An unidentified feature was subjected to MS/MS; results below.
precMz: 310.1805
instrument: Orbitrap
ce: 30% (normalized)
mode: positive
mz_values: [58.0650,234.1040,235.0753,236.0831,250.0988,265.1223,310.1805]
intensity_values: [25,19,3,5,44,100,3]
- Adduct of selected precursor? [M+H]+
- Which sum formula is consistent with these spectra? C20H23NO2
- To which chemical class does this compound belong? Alkaloids and derivatives > 6,6a-secoaporphines
- From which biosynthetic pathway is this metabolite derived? Alkaloids; Tyrosine alkaloids; Aporphine alkaloids
- Record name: Atherosperminine
- Report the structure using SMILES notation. c1(OC)cc(CCN(C)C)c2ccc3ccccc3c2c1OC
- Common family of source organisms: Annonaceae
